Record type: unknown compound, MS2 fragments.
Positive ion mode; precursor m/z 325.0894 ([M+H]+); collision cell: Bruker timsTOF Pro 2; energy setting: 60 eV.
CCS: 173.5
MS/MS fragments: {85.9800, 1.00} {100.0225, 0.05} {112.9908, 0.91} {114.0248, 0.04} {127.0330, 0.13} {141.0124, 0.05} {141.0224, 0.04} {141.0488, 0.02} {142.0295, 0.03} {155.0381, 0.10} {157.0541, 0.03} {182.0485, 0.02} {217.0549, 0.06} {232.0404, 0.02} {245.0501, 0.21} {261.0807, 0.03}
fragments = 217.0549 C10H9N4S+, 141.0124 C5H5N2OS+, 127.0330 C5H7N2S+, 112.9908 C4H2ClN2+, 100.0225 C4H6NS+
formula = C14H17ClN4OS
groups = amide, thiazole, pyrimidine, aryl chloride
smiles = CCN(C(=O)c1nc(C(C)C)ncc1Cl)c1nc(C)cs1
